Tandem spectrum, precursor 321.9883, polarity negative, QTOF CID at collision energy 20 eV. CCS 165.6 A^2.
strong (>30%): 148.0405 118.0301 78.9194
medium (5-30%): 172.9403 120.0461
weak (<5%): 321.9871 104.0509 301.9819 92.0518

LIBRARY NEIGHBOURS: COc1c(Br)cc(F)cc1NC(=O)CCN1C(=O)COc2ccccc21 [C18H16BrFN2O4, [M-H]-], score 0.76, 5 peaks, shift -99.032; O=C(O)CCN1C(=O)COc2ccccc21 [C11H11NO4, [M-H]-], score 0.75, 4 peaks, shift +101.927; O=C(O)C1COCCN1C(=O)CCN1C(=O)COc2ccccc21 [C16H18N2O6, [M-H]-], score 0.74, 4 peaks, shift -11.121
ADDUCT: [M-H]-
FORMULA: C14H11BrFNO2
FRAGMENTS: 172.9403 C6H3BrF-; 148.0405 C8H6NO2-; 118.0301 C7H4NO-; 104.0509 C7H6N-; 78.9194 Br-
SMILES: O=C(Nc1cccc(CO)c1)c1c(F)cccc1Br
NAME: 2-bromo-6-fluoro-N-[3-(hydroxymethyl)phenyl]benzamide
